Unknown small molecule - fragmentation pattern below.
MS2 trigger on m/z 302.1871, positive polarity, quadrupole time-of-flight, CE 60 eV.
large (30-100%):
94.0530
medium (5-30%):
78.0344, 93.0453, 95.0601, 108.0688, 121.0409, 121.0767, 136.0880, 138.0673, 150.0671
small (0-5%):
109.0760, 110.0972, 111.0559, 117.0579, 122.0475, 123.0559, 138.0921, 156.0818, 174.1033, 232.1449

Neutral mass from [M+H]+: 302.1871 - 1.0073 = 301.1798 Da.
Filtering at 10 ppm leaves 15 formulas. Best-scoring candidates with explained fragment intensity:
C14H24FN3O3 -1.1 ppm, 76%
C17H23N3O2 +2.6 ppm, 85%
C12H24ClN7 +5.5 ppm, 79%
C10H20FN9O +7.8 ppm, 85%
C14H27N3O2S -8.5 ppm, 76%
Rather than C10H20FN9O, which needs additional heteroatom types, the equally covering C17H23N3O2 is selected (+2.6 ppm, RDBE 8).
With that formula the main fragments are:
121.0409 C6H5N2O+, loss of C11H19NO
108.0688 C6H8N2+, loss of C11H16NO2
94.0530 C5H6N2+, loss of C12H18NO2
93.0453 C5H5N2+, loss of C12H19NO2
78.0344 C5H4N+, loss of C12H20N2O2
Substructure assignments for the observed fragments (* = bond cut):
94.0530 *Nc1cc(*)ccn1
93.0453 *Nc1cc(*)ccn1
78.0344 *c1ccnc(*)c1
Structure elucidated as CC(C)C(=O)Nc1cc(C(=O)N2CCCC2C2CC2)ccn1; its formula is C17H23N3O2.
Similar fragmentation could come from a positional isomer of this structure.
